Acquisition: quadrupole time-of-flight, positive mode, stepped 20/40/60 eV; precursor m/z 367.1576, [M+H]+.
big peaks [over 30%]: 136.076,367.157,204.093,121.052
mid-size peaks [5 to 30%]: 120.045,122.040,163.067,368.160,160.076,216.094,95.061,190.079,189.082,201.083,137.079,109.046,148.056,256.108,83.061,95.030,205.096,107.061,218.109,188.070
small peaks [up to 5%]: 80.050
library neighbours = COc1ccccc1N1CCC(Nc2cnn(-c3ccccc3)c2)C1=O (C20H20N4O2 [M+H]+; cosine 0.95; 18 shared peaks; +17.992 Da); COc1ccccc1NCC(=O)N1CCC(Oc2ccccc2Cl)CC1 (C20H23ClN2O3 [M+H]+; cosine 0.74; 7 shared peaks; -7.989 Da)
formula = C20H19FN4O2
groups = lactam; methoxy; benzene ring; pyrazole; aryl fluoride
smiles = COc1ccccc1N1CCC(Nc2cnn(-c3ccccc3F)c2)C1=O
